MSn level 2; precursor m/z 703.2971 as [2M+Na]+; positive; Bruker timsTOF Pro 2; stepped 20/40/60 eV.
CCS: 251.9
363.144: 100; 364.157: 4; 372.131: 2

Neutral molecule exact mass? 340.1535
Formula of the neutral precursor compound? C18H20N4O3
Determine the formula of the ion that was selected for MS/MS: C36H40N8NaO6+
